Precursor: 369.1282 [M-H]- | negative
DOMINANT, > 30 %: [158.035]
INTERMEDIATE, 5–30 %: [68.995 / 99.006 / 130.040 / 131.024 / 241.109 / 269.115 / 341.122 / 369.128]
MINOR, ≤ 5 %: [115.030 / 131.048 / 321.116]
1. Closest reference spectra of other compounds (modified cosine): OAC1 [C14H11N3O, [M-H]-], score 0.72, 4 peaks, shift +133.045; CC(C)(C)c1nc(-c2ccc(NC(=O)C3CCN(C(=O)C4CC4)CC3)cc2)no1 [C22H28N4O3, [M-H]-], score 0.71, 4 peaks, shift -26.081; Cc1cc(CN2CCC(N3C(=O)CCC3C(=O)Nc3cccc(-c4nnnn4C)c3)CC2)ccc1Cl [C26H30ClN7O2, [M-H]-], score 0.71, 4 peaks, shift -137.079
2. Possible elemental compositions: C14H28Cl2N4OS (-1.7 ppm), C23H18F4 (+2.7 ppm), C15H17F3N6O2 (-2.8 ppm), C10H23N6O7P (-3.0 ppm), C11H23ClN6O6 (-3.5 ppm); 50 CHNOPSFCl formulas within 5 ppm
3. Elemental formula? C15H17F3N6O2
4. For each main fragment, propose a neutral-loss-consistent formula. 269.115 C13H13N6O-, 99.006 C2H2F3O-, 68.995 CF3-
5. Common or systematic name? N-[4-(1H-1,2,3,4-tetrazol-1-yl)phenyl]-3-(2,2,2-trifluoroethoxy)piperidine-1-carboxamide
6. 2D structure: O=C(Nc1ccc(-n2cnnn2)cc1)N1CCCC(OCC(F)(F)F)C1
7. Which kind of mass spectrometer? Orbitrap ID-X
8. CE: NCE 20/30/60 merged
